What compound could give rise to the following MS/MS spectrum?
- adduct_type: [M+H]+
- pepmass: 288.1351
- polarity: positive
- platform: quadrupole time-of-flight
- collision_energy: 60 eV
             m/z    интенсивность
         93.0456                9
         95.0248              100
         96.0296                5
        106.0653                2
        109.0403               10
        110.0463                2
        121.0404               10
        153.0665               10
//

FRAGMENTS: 121.0404 C6H5N2O+, 109.0403 C5H5N2O+, 95.0248 C4H3N2O+
FORMULA: C15H17N3O3
GROUPS: amide; methoxy; benzene ring; pyrazole
SMILES: c1cc(C(=O)N2CCOc3ccccc32)nn1CCOC
